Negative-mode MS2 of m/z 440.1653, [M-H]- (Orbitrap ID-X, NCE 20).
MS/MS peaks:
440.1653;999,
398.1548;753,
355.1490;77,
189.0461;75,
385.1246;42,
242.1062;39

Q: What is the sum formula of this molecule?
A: C23H27N3O4S
Q: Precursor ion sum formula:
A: C23H26N3O4S-
Q: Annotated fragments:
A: 398.1548 C21H24N3O3S-, 355.1490 C20H23N2O2S-, 242.1062 C14H14N2O2-
Q: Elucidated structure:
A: CCc1noc(NC(C)=O)c1-c1ccc(C)c(S(=O)(=O)Nc2c(C)cc(C)cc2C)c1
Q: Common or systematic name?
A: N-(3-ETHYL-4-{4-METHYL-3-[(2,4,6-TRIMETHYLPHENYL)SULFAMOYL]PHENYL}-1,2-OXAZOL-5-YL)ACETAMIDE
